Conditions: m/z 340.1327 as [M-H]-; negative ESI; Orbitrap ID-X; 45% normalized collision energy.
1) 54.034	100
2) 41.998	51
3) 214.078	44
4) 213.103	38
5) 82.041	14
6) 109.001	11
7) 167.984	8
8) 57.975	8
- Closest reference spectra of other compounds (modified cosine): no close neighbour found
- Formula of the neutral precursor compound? C16H16FN7O
- Main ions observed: 214.078 C12H9FN3-, 82.041 C3H4N3-, 54.034 C3H4N-, 41.998 CNO-
- Which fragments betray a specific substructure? 41.998 = cyanate
- Unsaturation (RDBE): 12
- Tentative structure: Cn1nncc1C(=O)NC1CCc2nnc(-c3ccc(F)cc3)n2C1
